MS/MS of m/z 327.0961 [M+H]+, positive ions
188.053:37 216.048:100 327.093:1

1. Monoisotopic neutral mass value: 326.0889
2. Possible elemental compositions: C18H15FN2OS (-0.3 ppm), C10H11FN8O4 (+0.3 ppm), C9H15FN4O8 (+4.4 ppm), C11H12F2N8S (+4.5 ppm); 40 CHNOPSFCl formulas within 5 ppm
3. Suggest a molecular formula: C18H15FN2OS
4. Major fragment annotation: 216.048 C12H10NOS+, 188.053 C11H10NS+
5. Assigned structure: c1cccc(NC(=O)CSc2cc(C)c3ccccc3n2)c1F
6. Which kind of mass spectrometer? Orbitrap ID-X
7. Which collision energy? 30% (normalized)
